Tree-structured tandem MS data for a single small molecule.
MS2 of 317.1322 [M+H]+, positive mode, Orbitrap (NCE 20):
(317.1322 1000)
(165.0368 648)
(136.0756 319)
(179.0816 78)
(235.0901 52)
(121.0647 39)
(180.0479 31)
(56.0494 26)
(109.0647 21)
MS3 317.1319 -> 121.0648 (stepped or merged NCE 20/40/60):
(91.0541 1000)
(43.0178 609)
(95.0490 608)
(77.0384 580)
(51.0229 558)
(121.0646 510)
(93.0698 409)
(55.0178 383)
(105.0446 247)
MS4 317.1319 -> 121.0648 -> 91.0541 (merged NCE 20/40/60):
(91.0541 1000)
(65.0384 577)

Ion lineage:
C17H21N2O2S+ -(C9H12N2OS)-> C8H9O+ -(CH2O)-> C7H7+
1. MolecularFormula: C17H20N2O2S
2. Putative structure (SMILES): CCC(=NNC(=O)c1csc2c1CCCC2)c1ccc(C)o1
